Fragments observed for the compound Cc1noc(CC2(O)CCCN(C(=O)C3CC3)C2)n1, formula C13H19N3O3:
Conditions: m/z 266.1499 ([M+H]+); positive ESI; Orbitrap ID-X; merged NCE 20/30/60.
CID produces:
**over 30%** 69.033 [C4H5O+] 96.081 [C6H10N+] 180.113 [C9H14N3O+] 248.140 [C13H18N3O2+]
**5 to 30%** 41.039 [C3H5+] 111.092 [C6H11N2+] 122.060 [C7H8NO+] 198.124 [C9H16N3O2+] 266.150 [C13H20N3O3+]
**up to 5%** 94.065 [C6H8N+] 124.076 [C7H10NO+]
